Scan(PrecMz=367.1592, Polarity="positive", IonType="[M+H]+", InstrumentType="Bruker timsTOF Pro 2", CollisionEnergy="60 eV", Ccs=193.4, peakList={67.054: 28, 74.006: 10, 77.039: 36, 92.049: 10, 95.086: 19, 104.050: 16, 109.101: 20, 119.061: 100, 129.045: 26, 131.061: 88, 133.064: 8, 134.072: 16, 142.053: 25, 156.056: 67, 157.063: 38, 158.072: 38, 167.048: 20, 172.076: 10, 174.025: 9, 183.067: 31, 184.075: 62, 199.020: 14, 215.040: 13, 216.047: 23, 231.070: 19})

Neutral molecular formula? C20H22N4OS. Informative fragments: 77.039 = phenyl. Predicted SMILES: CSc1nn(-c2ccccc2)c(NC(=O)CC2CC3CCC2C3)c1C#N.
